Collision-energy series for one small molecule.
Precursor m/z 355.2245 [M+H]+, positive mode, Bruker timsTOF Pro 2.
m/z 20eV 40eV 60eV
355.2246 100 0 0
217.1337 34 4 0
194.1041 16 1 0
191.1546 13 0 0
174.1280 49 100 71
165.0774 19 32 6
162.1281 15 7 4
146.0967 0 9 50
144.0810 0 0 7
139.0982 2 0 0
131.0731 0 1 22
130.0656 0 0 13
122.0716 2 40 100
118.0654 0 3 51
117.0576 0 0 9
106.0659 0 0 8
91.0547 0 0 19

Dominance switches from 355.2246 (C19H27N6O+) to 122.0716 (C6H8N3+) across the collision energy range.
Q: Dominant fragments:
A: 217.1337 C13H17N2O+; 194.1041 C8H12N5O+; 191.1546 C12H19N2+; 174.1280 C12H16N+; 165.0774 C7H9N4O+; 162.1281 C11H16N+; 146.0967 C10H12N+; 131.0731 C9H9N+
Q: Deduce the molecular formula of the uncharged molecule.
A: C19H26N6O
Q: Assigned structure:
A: O=C(NCc1ccccc1N1CCCCC1)NC1CCCn2ncnc21
